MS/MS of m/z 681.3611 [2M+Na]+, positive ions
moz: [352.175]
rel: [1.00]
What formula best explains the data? C17H23N5O2. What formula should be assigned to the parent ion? C34H46N10NaO4+. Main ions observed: 352.175 C17H23N5NaO2+. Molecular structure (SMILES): CC1CCCC(C)N(C(=O)CCc2nc(-c3ncccn3)no2)C1. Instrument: Bruker timsTOF Pro 2. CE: 60 eV. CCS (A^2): 248.0.
